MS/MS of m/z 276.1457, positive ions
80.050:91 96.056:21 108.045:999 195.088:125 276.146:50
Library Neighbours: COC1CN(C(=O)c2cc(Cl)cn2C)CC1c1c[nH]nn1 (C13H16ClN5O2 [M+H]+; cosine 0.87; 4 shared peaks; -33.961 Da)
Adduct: [M+H]+
Formula: C13H17N5O2
Precursor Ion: C13H18N5O2+
Name: 4-[(3S,4S)-4-methoxy-1-(1-methyl-1H-pyrrole-2-carbonyl)pyrrolidin-3-yl]-1H-1,2,3-triazole
Smiles: COC1CN(C(=O)c2cccn2C)CC1c1c[nH]nn1
Instrument: Bruker timsTOF Pro 2
Collision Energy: stepped 20/40/60 eV
Ccs: 159.8
